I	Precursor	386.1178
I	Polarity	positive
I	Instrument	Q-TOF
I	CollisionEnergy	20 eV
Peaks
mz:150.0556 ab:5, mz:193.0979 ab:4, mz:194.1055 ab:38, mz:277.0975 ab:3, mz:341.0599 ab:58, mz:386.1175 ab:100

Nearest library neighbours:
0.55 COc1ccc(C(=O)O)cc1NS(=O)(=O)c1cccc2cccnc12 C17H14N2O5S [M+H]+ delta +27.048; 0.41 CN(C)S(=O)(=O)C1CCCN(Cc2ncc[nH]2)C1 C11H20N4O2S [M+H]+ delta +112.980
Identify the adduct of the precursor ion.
[M+H]+
Molecular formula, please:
C19H19N3O4S
Assigned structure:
COc1ccc(C(=O)N(C)C)cc1NS(=O)(=O)c1cccc2cccnc12
